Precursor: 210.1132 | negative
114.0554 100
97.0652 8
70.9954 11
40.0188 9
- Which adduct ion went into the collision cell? [M-H]-
- Formulas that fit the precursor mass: C9H19F2NS (-0.7 ppm), C11H17NO3 (-1.7 ppm), C6H18ClN5O (+2.3 ppm), C5H18N5O2P (+3.1 ppm)
- Chemical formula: C11H17NO3
- Which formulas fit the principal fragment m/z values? 114.0554 C5H8NO2-; 97.0652 C6H9O-; 40.0188 C2H2N-
- Predicted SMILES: O=C(O)C1CCCN1C(=O)C1CCCC1
- Which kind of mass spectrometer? Orbitrap ID-X
- Collision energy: NCE 60
